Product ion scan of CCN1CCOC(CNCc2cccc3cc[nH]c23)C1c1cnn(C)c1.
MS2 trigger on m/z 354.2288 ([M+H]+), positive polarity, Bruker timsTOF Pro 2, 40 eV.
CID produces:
# +++ (> 30 %)
125.072 [C6H9N2O+], 130.066 [C9H8N+]
# ++ (5–30 %)
72.082 [C4H10N+], 109.077 [C6H9N2+], 196.145 [C10H18N3O+]
# + (≤ 5 %)
95.061 [C5H7N2+], 103.055
